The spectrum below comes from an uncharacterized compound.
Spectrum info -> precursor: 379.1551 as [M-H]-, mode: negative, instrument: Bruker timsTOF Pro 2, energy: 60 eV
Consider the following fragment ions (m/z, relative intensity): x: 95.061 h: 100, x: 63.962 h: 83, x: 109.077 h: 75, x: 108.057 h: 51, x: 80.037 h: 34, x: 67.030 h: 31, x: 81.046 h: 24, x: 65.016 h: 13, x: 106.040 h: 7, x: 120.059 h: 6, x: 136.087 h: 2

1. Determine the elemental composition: C16H24N6O3S
2. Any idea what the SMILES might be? CCn1cc(C2CS(=O)(=O)CCN2C(=O)NCCCn2cccn2)cn1
